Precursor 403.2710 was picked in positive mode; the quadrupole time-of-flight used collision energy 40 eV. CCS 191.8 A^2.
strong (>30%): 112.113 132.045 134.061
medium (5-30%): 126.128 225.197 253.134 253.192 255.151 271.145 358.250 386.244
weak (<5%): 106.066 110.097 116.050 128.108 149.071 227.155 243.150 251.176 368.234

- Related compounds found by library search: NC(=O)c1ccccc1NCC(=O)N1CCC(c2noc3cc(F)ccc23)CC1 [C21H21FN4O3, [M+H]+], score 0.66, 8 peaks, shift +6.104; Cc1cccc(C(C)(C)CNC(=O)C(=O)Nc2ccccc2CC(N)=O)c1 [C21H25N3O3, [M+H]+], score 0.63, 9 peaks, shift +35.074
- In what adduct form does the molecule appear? [M+H]+
- Possible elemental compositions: C22H34N4O3 (+1.6 ppm), C18H38F3N2O2P (+3.5 ppm), C27H34N2O (-8.4 ppm), C21H39ClF4 (-9.7 ppm); 34 CHNOPSFCl formulas within 10 ppm
- Proposed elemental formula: C22H34N4O3
- Parent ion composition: C22H35N4O3+
- Please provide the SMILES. CC1CN(CCC2CCN(C(=O)CNc3ccccc3C(N)=O)CC2)CC(C)O1
